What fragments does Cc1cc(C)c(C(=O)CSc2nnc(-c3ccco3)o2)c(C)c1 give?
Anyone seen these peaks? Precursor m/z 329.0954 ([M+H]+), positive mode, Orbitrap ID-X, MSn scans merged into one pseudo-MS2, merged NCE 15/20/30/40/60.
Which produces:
[65.0385,10]
[67.0177,4]
[91.0542,3]
[93.0211,5]
[93.0334,5]
[95.0127,100]
[105.0700,8]
[119.0857,5]
[131.0859,2]
[133.1012,20]
[147.0803,5]
[149.0343,97]
[161.0960,3]
[209.0016,9]
[329.0952,18]
